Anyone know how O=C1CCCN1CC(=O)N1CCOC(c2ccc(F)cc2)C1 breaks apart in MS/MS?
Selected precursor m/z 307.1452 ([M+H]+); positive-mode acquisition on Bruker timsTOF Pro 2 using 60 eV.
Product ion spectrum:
68.0503 4 C4H6N+
69.0340 19 C4H5O+
70.0660 51 C4H8N+
98.0606 100 C5H8NO+
109.0449 3 C7H6F+
115.0545 2 C9H7+
133.0442 4 C9H6F+
148.0546 3 C9H7FN+
